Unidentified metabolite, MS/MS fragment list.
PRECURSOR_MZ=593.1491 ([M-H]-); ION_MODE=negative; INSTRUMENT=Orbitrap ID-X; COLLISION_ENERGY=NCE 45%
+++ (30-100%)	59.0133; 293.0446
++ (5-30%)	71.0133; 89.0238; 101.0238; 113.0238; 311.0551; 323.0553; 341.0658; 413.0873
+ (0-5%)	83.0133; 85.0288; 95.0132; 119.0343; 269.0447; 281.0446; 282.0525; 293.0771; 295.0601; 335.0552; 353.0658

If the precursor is [M-H]-, then M = 593.1491 + 1.0073 = 594.1564 Da.
Got 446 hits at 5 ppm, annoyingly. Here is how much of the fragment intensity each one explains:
C27H27ClN8O4S -0.1 ppm, 82%
C26H27N8O5PS +0.2 ppm, 82%
C29H24F2N4O8 +0.3 ppm, 82%
C27H30O15 -3.5 ppm, 81%
Fragment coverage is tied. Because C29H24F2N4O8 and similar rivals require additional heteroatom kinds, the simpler C27H30O15 is chosen (-3.5 ppm; RDBE 13).
Fragment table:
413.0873 C21H17O9-, loss of a hexose (C6H12O6)
323.0553 C18H11O6-, loss of C9H18O9
311.0551 C17H11O6-, loss of C10H18O9
293.0446 C17H9O5-, loss of C10H20O10
113.0238 C5H5O3-, loss of C22H24O12; hexuronic-acid or hexose ring fragment
101.0238 C4H5O3-, loss of C23H24O12
89.0238 C3H5O3-, loss of C24H24O12
71.0133 C3H3O2-, loss of C24H26O13
59.0133 C2H3O2-, loss of C25H26O13; acetate or sugar cross-ring ion
Where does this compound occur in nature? Cucumis sativus, Cucumis melo
Which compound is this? Meloside A, C27H30O15, SMILES O=c1cc(-c2ccc(O)cc2)oc2cc(O)c(C3OC(CO)C(O)C(O)C3OC3OC(CO)C(O)C(O)C3O)c(O)c12.
